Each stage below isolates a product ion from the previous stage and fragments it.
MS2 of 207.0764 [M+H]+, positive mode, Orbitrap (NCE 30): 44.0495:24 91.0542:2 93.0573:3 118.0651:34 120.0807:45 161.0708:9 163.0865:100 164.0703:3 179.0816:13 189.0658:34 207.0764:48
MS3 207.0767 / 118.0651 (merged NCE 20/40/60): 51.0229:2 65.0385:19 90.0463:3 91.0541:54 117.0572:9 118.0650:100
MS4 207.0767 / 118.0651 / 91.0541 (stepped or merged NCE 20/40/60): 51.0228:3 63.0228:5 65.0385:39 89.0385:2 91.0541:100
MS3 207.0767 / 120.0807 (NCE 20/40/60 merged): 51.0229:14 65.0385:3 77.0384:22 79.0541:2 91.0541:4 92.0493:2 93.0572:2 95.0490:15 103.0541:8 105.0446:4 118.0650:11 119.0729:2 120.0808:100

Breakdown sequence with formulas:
C10H11N2O3+, minus C2H3NO3 gives C8H8N+, minus CHN gives C7H7+
C10H11N2O3+, minus C2HNO3 gives C8H10N+
formula	C10H10N2O3
smiles	O=C(O)c1ccc(N2CCNC2=O)cc1
